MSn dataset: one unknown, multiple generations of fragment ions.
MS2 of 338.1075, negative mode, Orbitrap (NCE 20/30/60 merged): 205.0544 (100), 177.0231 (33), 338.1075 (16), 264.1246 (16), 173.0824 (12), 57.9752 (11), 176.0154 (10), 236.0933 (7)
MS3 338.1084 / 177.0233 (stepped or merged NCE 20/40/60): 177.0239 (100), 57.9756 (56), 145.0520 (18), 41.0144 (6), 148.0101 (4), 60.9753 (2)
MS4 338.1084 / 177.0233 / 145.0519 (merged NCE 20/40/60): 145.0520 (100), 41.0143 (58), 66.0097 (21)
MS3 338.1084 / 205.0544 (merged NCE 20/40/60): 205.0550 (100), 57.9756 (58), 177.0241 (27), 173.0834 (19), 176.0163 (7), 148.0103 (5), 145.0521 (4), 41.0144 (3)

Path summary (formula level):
C17H16N5OS-, minus C10H11NO gives C7H5N4S-, minus S gives C7H5N4-
C17H16N5OS-, minus C8H7NO gives C9H9N4S-
Q: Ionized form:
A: [M-H]-
Q: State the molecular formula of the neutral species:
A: C17H17N5OS
Q: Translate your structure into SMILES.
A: c1ccccc1NC(=O)CSc1nnc(-c2cccnc2)n1CC
